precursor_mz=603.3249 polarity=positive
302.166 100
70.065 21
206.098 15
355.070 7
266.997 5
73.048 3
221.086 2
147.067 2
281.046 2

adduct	[2M+H]+
formula	C17H20FN3O
smiles	Cc1n[nH]c(C)c1C1CCCN1C(=O)Cc1cccc(F)c1
instrument	Bruker timsTOF Pro 2
collision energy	40 eV
ccs	231.5
